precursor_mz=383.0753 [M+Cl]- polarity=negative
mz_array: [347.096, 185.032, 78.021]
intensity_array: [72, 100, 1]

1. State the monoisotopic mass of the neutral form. 348.1059
2. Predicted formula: C14H11F3N8
3. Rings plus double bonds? 12
4. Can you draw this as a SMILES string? FC(F)(F)c1nc2ccccc2n1CCNc1ccc2nnnn2n1
5. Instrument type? Orbitrap ID-X
6. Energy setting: NCE 20
